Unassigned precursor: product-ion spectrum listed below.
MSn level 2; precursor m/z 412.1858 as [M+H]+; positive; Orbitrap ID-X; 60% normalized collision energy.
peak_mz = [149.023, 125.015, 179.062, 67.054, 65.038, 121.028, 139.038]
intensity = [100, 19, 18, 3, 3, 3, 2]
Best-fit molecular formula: C22H25N3O5. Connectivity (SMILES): Cc1oc(C2CCN(C(=O)c3ccc4c(c3)OCO4)CC2)nc1C(=O)N1CCCC1. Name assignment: 1-(2H-1,3-BENZODIOXOLE-5-CARBONYL)-4-[5-METHYL-4-(PYRROLIDINE-1-CARBONYL)-1,3-OXAZOL-2-YL]PIPERIDINE.
